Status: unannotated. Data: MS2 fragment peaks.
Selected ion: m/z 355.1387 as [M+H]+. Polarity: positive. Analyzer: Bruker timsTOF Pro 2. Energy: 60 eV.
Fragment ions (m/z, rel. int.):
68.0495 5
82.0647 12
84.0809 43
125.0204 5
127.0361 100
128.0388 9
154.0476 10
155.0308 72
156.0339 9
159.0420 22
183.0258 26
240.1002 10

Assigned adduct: [M+H]+. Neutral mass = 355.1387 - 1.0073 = 354.1314 Da.
82 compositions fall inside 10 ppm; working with C16H17F3N4O2 (+3.0 ppm; RDBE 9).
MS2 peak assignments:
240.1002 C13H13F3N+, loss of C3H5N3O2
183.0258 C9H5F2O2+, loss of C7H13FN4
159.0420 C8H6F3+, loss of C8H12N4O2
155.0308 C8H5F2O+, loss of C8H13FN4O
84.0809 C5H10N+, loss of C11H8F3N3O2; tetrahydropyridinium (piperidine type)
82.0647 C5H8N+, loss of C11H10F3N3O2
68.0495 C4H6N+, loss of C12H12F3N3O2
Substructures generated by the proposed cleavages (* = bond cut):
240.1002 *C1CCCN(C(*)c2ccccc2C(F)(F)F)C1
159.0420 *C(*)c1ccccc1C(F)(F)F
84.0809 *C1CCCN(*)C1
82.0647 *C1CCCN(*)C1
Identified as 2-[3-(1H-1,2,3-triazol-1-yl)piperidin-1-yl]-2-[2-(trifluoromethyl)phenyl]acetic acid (C16H17F3N4O2); SMILES: C1CCC(n2ccnn2)CN1C(C(=O)O)c1ccccc1C(F)(F)F
